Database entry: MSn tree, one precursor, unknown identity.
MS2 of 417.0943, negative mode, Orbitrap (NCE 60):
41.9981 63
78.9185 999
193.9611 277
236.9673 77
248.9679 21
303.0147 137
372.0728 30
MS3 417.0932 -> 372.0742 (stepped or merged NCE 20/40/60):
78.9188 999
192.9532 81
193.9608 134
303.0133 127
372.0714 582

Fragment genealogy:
C19H22BrN4O2- -(CH3NO)-> C18H19BrN3O-
Name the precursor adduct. [M-H]-
Give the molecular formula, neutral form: C19H23BrN4O2
Suggested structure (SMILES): c12cccc(Br)c1cc(C(=O)N1CCC(N3CCCC3C(N)=O)CC1)[nH]2
Name: 1-[1-(4-bromo-1H-indole-2-carbonyl)piperidin-4-yl]pyrrolidine-2-carboxamide
